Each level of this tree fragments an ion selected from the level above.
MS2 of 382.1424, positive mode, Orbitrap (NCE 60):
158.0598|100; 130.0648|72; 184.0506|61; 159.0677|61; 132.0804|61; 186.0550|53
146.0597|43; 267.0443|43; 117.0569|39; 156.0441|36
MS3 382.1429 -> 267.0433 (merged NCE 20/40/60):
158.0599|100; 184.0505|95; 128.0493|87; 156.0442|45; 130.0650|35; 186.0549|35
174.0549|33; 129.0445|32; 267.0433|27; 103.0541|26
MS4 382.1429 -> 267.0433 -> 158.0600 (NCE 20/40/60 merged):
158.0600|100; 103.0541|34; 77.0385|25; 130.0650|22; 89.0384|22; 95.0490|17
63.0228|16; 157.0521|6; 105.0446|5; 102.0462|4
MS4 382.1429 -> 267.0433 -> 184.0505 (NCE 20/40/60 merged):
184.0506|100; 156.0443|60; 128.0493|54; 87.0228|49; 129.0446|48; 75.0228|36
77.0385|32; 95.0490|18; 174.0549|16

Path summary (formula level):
C17H24N3O5S+ -(C6H13NO)-> C11H11N2O4S+ -(CH3NO3S)-> C10H8NO+
ADDUCT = [M+H]+
FORMULA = C17H23N3O5S
SMILES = COc1ccc(-c2c(C)noc2NC(C)=O)cc1S(=O)(=O)NC(C)(C)C
NAME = N-{4-[3-(TERT-BUTYLSULFAMOYL)-4-METHOXYPHENYL]-3-METHYL-1,2-OXAZOL-5-YL}ACETAMIDE
